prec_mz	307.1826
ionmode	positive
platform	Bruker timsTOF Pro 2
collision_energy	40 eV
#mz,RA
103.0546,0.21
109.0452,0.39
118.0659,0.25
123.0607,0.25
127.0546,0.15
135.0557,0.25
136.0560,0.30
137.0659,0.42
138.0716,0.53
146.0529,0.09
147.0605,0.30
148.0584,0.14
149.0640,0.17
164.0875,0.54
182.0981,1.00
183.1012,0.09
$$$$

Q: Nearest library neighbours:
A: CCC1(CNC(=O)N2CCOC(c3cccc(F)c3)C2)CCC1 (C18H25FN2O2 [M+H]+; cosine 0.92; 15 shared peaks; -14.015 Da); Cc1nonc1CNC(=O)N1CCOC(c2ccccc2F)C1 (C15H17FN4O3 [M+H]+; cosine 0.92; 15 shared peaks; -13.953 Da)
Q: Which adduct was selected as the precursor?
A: [M+H]+
Q: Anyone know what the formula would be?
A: C17H23FN2O2
Q: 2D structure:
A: O=C(NCCC1CCC1)N1CCOC(c2cccc(F)c2)C1
